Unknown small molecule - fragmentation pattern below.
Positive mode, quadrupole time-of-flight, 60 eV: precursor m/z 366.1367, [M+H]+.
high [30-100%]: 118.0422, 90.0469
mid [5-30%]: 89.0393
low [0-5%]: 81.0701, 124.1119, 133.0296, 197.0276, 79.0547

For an [M+H]+ ion, the uncharged species has mass 366.1367 - 1.0073 = 365.1294 Da.
Formula: C18H23NO5S, -0.7 ppm, RDBE 8 (one of 87 candidates at 10 ppm).
Product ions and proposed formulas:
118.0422 C8H6O+, loss of C10H18NO4S
90.0469 C7H6+, loss of C11H18NO5S
89.0393 C7H5+, loss of C11H19NO5S
Annotated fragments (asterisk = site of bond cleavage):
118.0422 *Cc1ccc(C(*)=O)cc1
90.0469 *Cc1ccc(*)cc1
89.0393 *Cc1ccc(*)cc1
The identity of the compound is CS(=O)(=O)Cc1ccc(C(=O)N2C(C(=O)O)CC3CCCCC32)cc1, formula C18H23NO5S.
